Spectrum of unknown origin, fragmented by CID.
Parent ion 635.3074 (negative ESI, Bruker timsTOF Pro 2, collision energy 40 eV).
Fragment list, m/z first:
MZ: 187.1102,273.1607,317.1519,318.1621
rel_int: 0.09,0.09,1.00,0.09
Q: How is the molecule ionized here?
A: [2M-H]-
Q: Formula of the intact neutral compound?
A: C17H22N2O4
Q: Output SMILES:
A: CN(CC(=O)O)CC1CN(C(=O)C2Cc3ccccc32)CCO1
